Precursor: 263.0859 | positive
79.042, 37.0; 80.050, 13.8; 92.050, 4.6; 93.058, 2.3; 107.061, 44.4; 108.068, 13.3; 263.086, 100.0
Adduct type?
[M+H]+
Mass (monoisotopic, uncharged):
262.0776
Formula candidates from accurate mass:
C10H12F6O (-2.3 ppm), C13H14N2O2S (+3.9 ppm), C15H12F2O2 (-7.3 ppm); 33 CHNOPSFCl formulas within 10 ppm
Which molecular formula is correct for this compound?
C13H14N2O2S
From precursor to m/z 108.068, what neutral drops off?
C7H7O2S
Connectivity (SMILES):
Cc1ccccc1S(=O)(=O)NCc1cccnc1
Title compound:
2-methyl-N-[(pyridin-3-yl)methyl]benzene-1-sulfonamide
MS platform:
Bruker timsTOF Pro 2
Collision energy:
20/40/60 eV combined
Collision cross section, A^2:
162.1
